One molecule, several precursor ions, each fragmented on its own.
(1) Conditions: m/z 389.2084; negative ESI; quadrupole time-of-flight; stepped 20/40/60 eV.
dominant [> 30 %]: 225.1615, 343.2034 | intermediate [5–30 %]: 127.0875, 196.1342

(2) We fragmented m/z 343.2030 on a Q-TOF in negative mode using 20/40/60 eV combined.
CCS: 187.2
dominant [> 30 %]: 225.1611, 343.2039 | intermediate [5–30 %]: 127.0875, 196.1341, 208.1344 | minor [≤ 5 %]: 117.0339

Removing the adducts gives 344.2102 from 389.2084 as [M+HCOO]-, 344.2103 from 343.2030 as [M-H]-.
1. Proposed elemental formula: C20H28N2O3
2. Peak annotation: from the [M+HCOO]- precursor, 343.2034 C20H27N2O3-; 225.1615 C12H21N2O2-; 196.1342 C11H18NO2-; 127.0875 C6H11N2O-
3. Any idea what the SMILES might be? O=C(NCC1CCCC1O)C1CCCN(C(=O)Cc2ccccc2)C1
